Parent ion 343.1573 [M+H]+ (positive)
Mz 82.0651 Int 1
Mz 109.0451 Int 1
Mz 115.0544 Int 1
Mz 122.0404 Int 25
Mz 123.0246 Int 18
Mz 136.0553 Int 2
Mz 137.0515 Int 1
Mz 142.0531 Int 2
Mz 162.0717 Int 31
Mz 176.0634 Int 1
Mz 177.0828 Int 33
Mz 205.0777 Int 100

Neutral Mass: 342.1492
Candidate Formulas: C19H23N2O2P (+0.9 ppm), C18H19FN4O2 (+2.4 ppm), C13H20ClFN8 (+4.9 ppm), C17H23FO6 (+6.3 ppm), C13H28ClN2O4P (+7.3 ppm); 55 CHNOPSFCl formulas within 10 ppm
Formula: C18H19FN4O2
Fragments: 205.0777 C11H10FN2O+; 177.0828 C10H10FN2+
Rdbe: 11
Name: 2-{3-[5-(2-fluorophenyl)-1,3,4-oxadiazol-2-yl]-3-methylazetidine-1-carbonyl}-2-methylbutanenitrile
Smiles: CCC(C)(C#N)C(=O)N1CC(C)(c2nnc(-c3ccccc3F)o2)C1
Instrument: Bruker timsTOF Pro 2
Collision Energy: 40 eV
Ccs: 177.7
